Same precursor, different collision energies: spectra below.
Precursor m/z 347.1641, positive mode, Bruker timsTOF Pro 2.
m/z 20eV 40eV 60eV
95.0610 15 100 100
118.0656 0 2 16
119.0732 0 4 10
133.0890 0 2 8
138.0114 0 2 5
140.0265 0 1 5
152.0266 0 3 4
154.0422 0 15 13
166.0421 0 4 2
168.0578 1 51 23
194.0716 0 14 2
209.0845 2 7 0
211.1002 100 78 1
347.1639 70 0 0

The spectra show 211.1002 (C11H16ClN2+) as the strongest signal at low energy, with 95.0610 (C5H7N2+) taking its place at high energy.
Ion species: [M+H]+
What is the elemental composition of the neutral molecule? C18H23ClN4O
Compound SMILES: CC1CN(c2cccc(Cl)c2)CCN1C(=O)CCc1cnn(C)c1
